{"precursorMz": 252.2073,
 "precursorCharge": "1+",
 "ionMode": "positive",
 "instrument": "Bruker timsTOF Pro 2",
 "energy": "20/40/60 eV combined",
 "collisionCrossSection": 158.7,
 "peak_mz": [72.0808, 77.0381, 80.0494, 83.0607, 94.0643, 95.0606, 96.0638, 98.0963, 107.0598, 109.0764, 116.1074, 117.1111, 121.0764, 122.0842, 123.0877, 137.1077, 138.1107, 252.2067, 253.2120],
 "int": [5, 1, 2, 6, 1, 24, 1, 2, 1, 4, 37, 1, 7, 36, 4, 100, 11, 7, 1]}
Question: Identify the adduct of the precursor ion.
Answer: [M+H]+
Question: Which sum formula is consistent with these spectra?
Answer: C14H25N3O
Question: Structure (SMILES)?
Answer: CC1CN(Cc2c[nH]nc2C(C)(C)C)CCCO1
